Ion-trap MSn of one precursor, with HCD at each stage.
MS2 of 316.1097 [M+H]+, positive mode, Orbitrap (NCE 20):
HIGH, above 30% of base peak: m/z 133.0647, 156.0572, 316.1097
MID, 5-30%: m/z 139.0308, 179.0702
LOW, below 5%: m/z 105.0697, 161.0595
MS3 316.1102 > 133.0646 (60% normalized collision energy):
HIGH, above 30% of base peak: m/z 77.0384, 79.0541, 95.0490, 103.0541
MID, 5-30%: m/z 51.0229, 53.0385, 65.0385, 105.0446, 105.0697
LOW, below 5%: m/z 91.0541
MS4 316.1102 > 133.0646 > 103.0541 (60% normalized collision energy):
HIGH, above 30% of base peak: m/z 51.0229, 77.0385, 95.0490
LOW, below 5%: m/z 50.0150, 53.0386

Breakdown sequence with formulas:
C18H19ClNO2+ -(C9H10ClNO)-> C9H9O+ -(CH2O)-> C8H7+
Question: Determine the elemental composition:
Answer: C18H18ClNO2
Question: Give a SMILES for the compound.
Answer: c1cc(Cl)cc(CCNC(=O)C2COc3ccccc3C2)c1
